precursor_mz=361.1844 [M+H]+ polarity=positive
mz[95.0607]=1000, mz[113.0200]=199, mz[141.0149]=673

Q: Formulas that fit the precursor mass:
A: C14H20N10O2 (+0.1 ppm), C19H22F2N4O (+2.7 ppm), C15H28ClF3N2O2 (-5.6 ppm), C18H30ClFN2S (-8.6 ppm); 59 CHNOPSFCl formulas within 10 ppm
Q: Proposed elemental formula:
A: C19H22F2N4O
Q: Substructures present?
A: amide; secondary amine; benzene ring; piperidine; imidazole; aryl fluoride
Q: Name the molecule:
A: N-{6-azaspiro[2.5]octan-1-yl}-2,4-difluoro-N-[(1-methyl-1H-imidazol-2-yl)methyl]benzamide
Q: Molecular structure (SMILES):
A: Cn1ccnc1CN(C(=O)c1ccc(F)cc1F)C1CC12CCNCC2
Q: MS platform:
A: Bruker timsTOF Pro 2
Q: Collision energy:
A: 60 eV
Q: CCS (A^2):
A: 180.5
